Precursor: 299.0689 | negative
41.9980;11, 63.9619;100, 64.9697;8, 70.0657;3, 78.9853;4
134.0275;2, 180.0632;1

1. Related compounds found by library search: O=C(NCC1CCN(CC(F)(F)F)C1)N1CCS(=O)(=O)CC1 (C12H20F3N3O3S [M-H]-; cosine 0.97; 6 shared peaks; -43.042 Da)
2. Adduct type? [M-H]-
3. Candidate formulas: C13H17O6P (-0.3 ppm), C10H15F3N2O3S (+2.1 ppm), C8H18ClN4O4P (+2.5 ppm), C11H18ClFO6 (-4.7 ppm); 27 CHNOPSFCl formulas within 5 ppm
4. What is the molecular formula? C10H15F3N2O3S
5. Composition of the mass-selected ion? C10H14F3N2O3S-
6. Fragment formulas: 78.9853 CH3O2S-; 70.0657 C4H8N-; 64.9697 HO2S-; 63.9619 O2S-; 41.9980 CNO-
7. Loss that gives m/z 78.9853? C9H11F3N2O
8. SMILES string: O=C(NCC1(C(F)(F)F)CC1)N1CCS(=O)(=O)CC1
9. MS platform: Orbitrap ID-X
10. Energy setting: NCE 60
